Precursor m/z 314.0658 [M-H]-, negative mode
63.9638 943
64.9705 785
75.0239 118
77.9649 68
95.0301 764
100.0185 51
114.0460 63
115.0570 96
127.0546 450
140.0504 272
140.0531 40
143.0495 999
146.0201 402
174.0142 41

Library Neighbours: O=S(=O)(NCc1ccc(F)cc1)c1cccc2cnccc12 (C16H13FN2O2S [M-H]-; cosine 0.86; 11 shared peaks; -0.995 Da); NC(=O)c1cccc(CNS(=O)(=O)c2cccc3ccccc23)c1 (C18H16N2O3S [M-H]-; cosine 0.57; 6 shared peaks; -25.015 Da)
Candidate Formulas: C17H14FNO2S (+0.5 ppm), C9H18FN3O4S2 (+2.5 ppm), C14H16Cl2FN3 (+8.1 ppm); 59 CHNOPSFCl formulas within 10 ppm
Formula: C17H14FNO2S
Fragments: 174.0142 C10H6OS-, 146.0201 C9H6S-, 127.0546 C10H7-, 95.0301 C6H4F-, 77.9649 NO2S-, 75.0239 C6H3-, 64.9705 HO2S-, 63.9638 O2S-
Smiles: O=S(=O)(NCc1ccc(F)cc1)c1ccc2ccccc2c1
Instrument: Bruker timsTOF Pro 2
Collision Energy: 60 eV
Ccs: 173.2
